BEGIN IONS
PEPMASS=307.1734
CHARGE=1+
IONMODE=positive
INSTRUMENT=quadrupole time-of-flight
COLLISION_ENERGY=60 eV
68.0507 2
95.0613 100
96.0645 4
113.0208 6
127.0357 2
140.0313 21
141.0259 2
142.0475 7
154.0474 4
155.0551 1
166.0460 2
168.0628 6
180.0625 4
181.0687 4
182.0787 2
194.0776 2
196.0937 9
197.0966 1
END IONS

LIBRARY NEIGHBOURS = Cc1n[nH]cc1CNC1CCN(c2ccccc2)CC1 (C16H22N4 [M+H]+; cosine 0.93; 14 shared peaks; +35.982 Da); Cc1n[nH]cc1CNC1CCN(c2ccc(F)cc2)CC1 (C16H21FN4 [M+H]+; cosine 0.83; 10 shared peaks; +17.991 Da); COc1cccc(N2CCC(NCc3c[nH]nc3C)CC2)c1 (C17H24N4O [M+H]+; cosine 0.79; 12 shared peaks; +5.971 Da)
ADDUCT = [M+H]+
NEUTRAL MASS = 306.1656
FORMULA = C16H20F2N4
PRECURSOR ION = C16H21F2N4+
FRAGMENTS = 196.0937 C11H12F2N+, 140.0313 C7H4F2N+, 95.0613 C5H7N2+
RDBE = 8
GROUPS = secondary amine; aniline nitrogen; benzene ring; pyrrolidine; pyrazole; aryl fluoride
SMILES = Cc1n[nH]cc1CNCC1CCN(c2ccc(F)c(F)c2)C1
